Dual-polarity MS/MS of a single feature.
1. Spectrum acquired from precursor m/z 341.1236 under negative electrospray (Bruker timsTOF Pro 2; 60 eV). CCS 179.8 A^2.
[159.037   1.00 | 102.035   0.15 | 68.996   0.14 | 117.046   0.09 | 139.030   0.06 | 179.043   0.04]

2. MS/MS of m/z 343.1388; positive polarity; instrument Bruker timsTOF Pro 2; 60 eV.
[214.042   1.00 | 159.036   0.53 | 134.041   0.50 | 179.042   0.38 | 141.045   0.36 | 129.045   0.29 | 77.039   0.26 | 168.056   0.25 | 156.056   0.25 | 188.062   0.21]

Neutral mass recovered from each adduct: 342.1309 from 341.1236 as [M-H]-, 342.1315 from 343.1388 as [M+H]+.
1. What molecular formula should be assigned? C15H17F3N4O2
2. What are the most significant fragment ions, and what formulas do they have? from the [M-H]- precursor, 139.030 C9H3N2-; 68.996 CF3-
3. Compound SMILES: CC(C)(CO)NC(=O)Nc1cnn(-c2ccccc2)c1C(F)(F)F
